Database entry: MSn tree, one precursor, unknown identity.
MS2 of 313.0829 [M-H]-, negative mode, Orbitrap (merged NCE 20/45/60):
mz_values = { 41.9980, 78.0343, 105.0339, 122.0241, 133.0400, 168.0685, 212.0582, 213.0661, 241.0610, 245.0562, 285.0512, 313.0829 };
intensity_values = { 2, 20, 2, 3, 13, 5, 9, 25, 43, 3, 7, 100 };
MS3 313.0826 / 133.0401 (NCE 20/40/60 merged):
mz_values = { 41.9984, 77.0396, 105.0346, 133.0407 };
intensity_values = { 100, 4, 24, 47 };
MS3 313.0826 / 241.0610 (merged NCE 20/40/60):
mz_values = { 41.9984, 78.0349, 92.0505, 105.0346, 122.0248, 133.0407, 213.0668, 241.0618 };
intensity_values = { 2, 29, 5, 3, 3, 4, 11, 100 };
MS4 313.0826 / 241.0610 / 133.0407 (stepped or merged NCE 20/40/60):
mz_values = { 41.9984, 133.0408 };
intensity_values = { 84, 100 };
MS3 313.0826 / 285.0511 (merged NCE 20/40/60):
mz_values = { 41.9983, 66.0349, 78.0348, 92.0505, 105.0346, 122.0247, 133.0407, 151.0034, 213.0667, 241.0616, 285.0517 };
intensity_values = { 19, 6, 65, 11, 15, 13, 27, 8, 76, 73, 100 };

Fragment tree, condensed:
C16H13N2O5-, minus C3H4O2 gives C13H9N2O3-
C16H13N2O5-, minus C2H4 gives C14H9N2O5-
Q: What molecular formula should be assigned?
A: C16H14N2O5
Q: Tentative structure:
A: CCOC(=O)c1c(C)c(=O)oc2c1c(=O)[nH]n2-c1ccccc1
